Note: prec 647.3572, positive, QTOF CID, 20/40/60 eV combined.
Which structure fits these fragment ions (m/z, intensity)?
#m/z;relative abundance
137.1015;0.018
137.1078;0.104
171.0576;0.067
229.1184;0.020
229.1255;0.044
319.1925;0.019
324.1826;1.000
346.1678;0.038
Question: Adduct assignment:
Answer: [2M+H]+
Question: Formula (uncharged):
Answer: C18H21N5O
Question: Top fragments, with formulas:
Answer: 324.1826 C18H22N5O+, 137.1078 C8H13N2+
Question: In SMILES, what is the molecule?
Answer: CCC(NC(=O)c1c[nH]nc1-c1ccccc1)c1cnn(CC)c1
Question: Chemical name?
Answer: N-[1-(1-ethyl-1H-pyrazol-4-yl)propyl]-3-phenyl-1H-pyrazole-4-carboxamide
